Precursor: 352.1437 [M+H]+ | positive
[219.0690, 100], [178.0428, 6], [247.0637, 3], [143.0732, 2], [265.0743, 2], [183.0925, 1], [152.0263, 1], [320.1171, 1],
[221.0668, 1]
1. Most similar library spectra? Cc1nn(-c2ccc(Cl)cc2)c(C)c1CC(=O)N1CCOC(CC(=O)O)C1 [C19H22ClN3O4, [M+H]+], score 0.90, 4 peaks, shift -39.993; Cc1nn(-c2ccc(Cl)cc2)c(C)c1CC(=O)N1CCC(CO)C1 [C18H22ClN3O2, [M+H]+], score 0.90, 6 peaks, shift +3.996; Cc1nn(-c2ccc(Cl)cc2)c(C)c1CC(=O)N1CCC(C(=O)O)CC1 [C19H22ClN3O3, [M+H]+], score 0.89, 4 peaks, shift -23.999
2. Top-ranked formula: C17H22ClN3O3
3. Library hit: 2-[1-(4-chlorophenyl)-3,5-dimethyl-1H-pyrazol-4-yl]-N-(1-hydroxy-3-methoxypropan-2-yl)acetamide
4. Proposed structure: COCC(CO)NC(=O)Cc1c(C)nn(-c2ccc(Cl)cc2)c1C
5. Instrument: Bruker timsTOF Pro 2
6. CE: 40 eV
